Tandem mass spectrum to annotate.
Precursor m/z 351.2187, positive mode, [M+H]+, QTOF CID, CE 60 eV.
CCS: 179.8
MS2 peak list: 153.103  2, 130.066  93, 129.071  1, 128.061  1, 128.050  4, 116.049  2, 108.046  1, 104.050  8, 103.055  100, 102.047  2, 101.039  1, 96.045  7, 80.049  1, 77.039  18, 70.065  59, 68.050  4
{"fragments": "130.066 C9H8N+, 104.050 C7H6N+, 103.055 C8H7+, 77.039 C6H5+, 70.065 C4H8N+", "diagnostic_ions": "77.039 = phenyl, 70.065 = pyrrolinium (proline/pyrrolidine immonium)", "formula": "C21H26N4O", "smiles": "c1c(OC2CCN(C(C)c3ccc(C#N)cc3)C2)ccnc1CN(C)C"}
